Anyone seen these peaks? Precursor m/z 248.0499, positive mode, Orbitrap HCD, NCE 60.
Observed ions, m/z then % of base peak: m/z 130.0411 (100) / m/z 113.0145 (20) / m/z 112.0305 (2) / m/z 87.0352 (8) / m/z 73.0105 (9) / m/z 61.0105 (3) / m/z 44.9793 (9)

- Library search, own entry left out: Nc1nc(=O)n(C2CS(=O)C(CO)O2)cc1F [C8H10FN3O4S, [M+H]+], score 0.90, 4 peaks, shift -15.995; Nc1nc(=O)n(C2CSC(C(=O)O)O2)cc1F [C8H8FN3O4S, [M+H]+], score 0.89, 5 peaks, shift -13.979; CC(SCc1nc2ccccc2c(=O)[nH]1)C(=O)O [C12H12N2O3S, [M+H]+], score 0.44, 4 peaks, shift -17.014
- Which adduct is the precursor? [M+H]+
- Give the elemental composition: C8H10FN3O3S
- How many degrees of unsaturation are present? 5
- Any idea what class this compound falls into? 3-thia pyrimidine nucleosides
- Enter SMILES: Nc1nc(=O)n(C2CSC(CO)O2)cc1F
- What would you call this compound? Emtricitabine
